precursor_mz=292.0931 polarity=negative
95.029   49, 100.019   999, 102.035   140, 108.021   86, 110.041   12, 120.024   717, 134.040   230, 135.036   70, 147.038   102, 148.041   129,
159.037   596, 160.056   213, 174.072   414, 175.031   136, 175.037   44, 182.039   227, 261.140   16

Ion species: [M-H]-. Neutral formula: C14H16FN3OS. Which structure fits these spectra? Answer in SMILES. CSC(C)CC(=O)Nc1cnn(-c2ccccc2F)c1. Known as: N-[1-(2-fluorophenyl)-1H-pyrazol-4-yl]-3-(methylsulfanyl)butanamide. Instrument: Bruker timsTOF Pro 2. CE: 60 eV. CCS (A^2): 172.4.
